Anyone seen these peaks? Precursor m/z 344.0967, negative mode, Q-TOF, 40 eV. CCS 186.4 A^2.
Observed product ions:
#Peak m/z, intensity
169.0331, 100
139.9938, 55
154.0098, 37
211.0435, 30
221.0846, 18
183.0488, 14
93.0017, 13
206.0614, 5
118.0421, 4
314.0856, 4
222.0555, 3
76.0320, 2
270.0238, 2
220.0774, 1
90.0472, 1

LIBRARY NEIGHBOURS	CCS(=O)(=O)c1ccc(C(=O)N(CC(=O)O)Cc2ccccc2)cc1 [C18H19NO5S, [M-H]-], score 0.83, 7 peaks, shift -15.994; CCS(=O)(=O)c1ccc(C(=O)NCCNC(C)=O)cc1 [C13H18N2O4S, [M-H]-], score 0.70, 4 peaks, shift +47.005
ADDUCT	[M-H]-
FORMULA	C18H19NO4S
FRAGMENTS	169.0331 C8H9O2S-, 154.0098 C7H6O2S-, 139.9938 C6H4O2S-
RDBE	10
SMILES	c1cc(C(=O)NC2(c3ccccc3)COC2)ccc1S(=O)(=O)CC
